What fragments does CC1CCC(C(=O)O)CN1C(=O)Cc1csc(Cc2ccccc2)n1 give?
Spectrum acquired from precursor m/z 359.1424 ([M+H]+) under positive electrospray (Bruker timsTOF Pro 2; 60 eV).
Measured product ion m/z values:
| m/z | rel. int. | ion |
|---|---|---|
| 188.054 | 41 | C11H10NS+ |
| 154.066 | 3 |  |
| 144.102 | 3 | C7H14NO2+ |
| 144.081 | 2 |  |
| 126.092 | 11 | C7H12NO+ |
| 118.066 | 4 | C8H8N+ |
| 116.050 | 4 |  |
| 110.007 | 3 | C5H4NS+ |
| 98.097 | 38 | C6H12N+ |
| 91.055 | 100 | C7H7+ |
| 81.071 | 5 | C6H9+ |
| 70.996 | 9 |  |
